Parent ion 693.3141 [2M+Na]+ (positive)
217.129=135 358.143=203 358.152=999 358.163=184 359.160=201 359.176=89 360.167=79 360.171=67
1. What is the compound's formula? C20H21N3O2
2. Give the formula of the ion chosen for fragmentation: C40H42N6NaO4+
3. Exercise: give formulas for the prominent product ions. 358.152 C20H21N3NaO2+
4. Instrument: Bruker timsTOF Pro 2
5. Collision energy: 60 eV
6. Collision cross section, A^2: 252.7
